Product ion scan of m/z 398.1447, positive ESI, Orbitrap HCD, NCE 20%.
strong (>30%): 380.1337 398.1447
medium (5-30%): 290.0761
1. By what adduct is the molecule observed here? [M+H]+
2. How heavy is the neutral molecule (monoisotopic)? 397.1373
3. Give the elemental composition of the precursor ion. C20H21FN5OS+
4. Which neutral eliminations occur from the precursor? H2O (water) to 380.1337
5. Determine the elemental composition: C20H20FN5OS
6. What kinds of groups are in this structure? amide, pyridine, pyrrolidine, thiazole, aryl fluoride
7. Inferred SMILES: Cc1cccc(NCC2CCCN2C(=O)c2csc(-c3ncccc3F)n2)n1
